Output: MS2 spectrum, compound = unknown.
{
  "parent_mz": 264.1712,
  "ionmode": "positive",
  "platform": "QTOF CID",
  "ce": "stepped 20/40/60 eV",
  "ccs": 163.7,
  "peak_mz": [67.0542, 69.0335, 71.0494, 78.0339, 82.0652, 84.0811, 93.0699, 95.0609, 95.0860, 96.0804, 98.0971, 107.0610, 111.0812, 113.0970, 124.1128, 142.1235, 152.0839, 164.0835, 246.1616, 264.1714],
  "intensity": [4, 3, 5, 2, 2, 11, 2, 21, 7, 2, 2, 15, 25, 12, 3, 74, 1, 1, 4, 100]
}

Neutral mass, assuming [M+H]+: 264.1712 - 1.0073 = 263.1639 Da.
Mass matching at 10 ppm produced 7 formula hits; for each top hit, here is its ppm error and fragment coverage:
C14H21N3O2 +2.1 ppm, 94%
C11H22FN3O3 -2.3 ppm, 74%
C12H26NO3P -4.2 ppm, 72%
C13H26ClNO2 -4.9 ppm, 53%
C7H18FN9O +7.9 ppm, 44%
Top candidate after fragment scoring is C14H21N3O2 at +2.1 ppm with RDBE 6.
My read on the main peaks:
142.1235 C8H16NO+, loss of C6H6N2O
113.0970 C7H13O+, loss of C7H9N3O
111.0812 C7H11O+, loss of C7H11N3O
107.0610 C6H7N2+, loss of C8H15NO2
95.0860 C7H11+, loss of C7H11N3O2
95.0609 C5H7N2+, loss of C9H15NO2
84.0811 C5H10N+, loss of C9H12N2O2
Cleavage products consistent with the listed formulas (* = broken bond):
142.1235 *CN1CCCC1CCCO
113.0970 *CCCC(*)CCCO
111.0812 *CCCC(*)CCCO
95.0609 *Nc1cccnc1
These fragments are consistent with 2-[2-(3-hydroxypropyl)pyrrolidin-1-yl]-N-(pyridin-3-yl)acetamide, C14H21N3O2 (O=C(CN1CCCC1CCCO)Nc1cccnc1).
